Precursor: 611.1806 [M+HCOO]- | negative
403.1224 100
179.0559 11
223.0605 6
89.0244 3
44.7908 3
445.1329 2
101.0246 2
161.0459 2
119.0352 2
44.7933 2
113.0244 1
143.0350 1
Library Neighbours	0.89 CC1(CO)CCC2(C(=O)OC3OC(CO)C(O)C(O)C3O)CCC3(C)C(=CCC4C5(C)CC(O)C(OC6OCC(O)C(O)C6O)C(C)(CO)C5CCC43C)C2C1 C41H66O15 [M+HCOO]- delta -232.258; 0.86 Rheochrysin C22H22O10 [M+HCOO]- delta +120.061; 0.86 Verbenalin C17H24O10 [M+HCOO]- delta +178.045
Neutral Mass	566.1847
Formula	C23H34O16
Precursor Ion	C24H35O18-
Class	Terpene glycosides
Np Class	Terpenoids / Monoterpenoids / Secoiridoid monoterpenoids
Smiles	C(O)C1OC(OC2OC=C(C(=O)OC)C(CC(=O)OC3OC(CO)C(O)C(O)C3O)C2=CC)C(O)C(O)C1O
Name	Methyl glucooleoside
Main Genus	Syringa
Instrument	Orbitrap ID-X
Collision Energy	NCE 15
